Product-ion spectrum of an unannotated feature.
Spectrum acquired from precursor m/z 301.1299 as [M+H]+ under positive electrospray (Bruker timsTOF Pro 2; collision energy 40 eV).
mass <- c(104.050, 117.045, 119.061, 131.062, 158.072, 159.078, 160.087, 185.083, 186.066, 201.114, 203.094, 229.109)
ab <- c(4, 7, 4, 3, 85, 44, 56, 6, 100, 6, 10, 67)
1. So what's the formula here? C15H16N4O3
2. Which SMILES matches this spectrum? C1C(NC(=O)c2ccc(-c3nnc(C)[nH]3)cc2)CC1C(=O)O
3. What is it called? (1s,3s)-3-[4-(5-methyl-4H-1,2,4-triazol-3-yl)benzamido]cyclobutane-1-carboxylic acid
